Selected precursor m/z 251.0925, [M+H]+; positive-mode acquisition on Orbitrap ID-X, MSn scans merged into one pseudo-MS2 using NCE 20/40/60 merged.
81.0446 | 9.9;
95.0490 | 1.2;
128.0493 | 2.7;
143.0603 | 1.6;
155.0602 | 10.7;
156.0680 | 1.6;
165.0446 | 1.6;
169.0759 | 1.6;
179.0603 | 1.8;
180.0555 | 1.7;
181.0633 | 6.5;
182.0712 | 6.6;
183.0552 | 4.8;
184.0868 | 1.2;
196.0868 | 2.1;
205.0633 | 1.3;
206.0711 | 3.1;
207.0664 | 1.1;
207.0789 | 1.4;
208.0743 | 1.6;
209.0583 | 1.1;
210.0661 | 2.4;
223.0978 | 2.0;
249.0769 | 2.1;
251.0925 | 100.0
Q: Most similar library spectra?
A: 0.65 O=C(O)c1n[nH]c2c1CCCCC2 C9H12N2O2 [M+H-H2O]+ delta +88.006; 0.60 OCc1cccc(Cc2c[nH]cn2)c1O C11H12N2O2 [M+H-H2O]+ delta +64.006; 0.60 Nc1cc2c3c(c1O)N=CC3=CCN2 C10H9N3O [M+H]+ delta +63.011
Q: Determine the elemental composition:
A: C14H10N4O
Q: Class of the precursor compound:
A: Organoheterocyclic compounds > Pyridines and derivatives > Bipyridines and oligopyridines
Q: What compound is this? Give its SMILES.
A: O=c1[nH]c(C)c(-c2ccc3nccn3c2)cc1C#N
Q: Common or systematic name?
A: Olprinone
